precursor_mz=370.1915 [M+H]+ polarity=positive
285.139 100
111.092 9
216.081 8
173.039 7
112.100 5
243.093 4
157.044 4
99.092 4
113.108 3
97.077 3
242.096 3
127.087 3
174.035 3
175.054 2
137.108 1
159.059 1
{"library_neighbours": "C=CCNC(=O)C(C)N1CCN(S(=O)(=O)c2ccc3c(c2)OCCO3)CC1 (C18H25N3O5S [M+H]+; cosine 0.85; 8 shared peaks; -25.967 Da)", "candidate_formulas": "C16H27N5O3S (+2.1 ppm), C12H26F2N7O2P (-3.1 ppm), C13H29Cl2N7O (+8.6 ppm); 49 CHNOPSFCl formulas within 10 ppm", "formula": "C16H27N5O3S", "name": "N-cyclopropyl-2-(4-{[1-(propan-2-yl)-1H-imidazol-4-yl]sulfonyl}piperazin-1-yl)propanamide", "smiles": "CC(C(=O)NC1CC1)N1CCN(S(=O)(=O)c2cn(C(C)C)cn2)CC1", "instrument": "Bruker timsTOF Pro 2", "collision_energy": "40 eV", "ccs": "189.7"}
